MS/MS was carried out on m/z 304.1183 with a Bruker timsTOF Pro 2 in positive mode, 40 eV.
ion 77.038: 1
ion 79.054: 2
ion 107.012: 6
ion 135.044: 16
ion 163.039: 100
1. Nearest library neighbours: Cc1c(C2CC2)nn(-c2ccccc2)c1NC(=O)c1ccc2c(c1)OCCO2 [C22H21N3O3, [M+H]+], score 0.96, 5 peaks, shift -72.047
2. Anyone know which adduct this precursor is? [M+H-NH3]+
3. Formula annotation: C16H20N2O5
4. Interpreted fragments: 163.039 C9H7O3+; 135.044 C8H7O2+; 107.012 C6H3O2+
5. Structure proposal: c12ccc(C(=O)N3CCCC3(COC)C(N)=O)cc1OCCO2
6. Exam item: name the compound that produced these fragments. 1-(2,3-dihydro-1,4-benzodioxine-6-carbonyl)-2-(methoxymethyl)pyrrolidine-2-carboxamide
